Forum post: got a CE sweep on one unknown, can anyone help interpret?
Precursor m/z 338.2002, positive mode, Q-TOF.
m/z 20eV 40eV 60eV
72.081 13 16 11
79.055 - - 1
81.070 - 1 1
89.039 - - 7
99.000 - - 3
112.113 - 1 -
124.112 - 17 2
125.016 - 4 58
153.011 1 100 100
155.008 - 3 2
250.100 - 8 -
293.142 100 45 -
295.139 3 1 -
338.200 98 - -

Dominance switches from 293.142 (C16H22ClN2O+) to 153.011 (C8H6ClO+) across the collision energy range.
Adduct	[M+H]+
Formula	C18H28ClN3O
Smiles	Cc1cccc(C(=O)NCC2CCN(CCN(C)C)CC2)c1Cl
